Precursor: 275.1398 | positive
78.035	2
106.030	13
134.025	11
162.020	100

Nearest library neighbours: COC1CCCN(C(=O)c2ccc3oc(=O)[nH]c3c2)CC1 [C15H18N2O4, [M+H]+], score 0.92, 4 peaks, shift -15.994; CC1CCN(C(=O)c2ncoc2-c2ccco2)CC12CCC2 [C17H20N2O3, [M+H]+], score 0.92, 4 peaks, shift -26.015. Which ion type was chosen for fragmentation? [M+H]+. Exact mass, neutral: 274.1317. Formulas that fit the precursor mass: C7H20ClFN6O2 (+1.8 ppm), C15H18N2O3 (+2.8 ppm), C13H23O4P (-3.2 ppm), C11H22F3O2P (+5.7 ppm), C12H22N2O3S (-9.4 ppm); 19 CHNOPSFCl formulas within 10 ppm. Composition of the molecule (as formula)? C15H18N2O3. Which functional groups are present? amide, benzene ring. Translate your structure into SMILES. CC(C)C1(CNC(=O)c2cccc3oc(=O)[nH]c23)CC1. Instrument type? Bruker timsTOF Pro 2. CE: 40 eV. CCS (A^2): 163.9.
